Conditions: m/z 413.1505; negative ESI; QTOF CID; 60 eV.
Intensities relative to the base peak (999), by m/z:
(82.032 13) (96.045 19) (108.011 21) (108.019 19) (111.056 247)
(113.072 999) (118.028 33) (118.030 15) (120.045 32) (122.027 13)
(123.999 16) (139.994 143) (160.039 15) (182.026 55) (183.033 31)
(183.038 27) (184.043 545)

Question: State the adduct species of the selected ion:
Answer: [M+HCOO]-
Question: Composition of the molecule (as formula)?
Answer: C16H24N4O4S
Question: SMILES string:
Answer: CC(NC(=O)NCC1CCC(=O)N1)c1ccc(S(=O)(=O)N(C)C)cc1
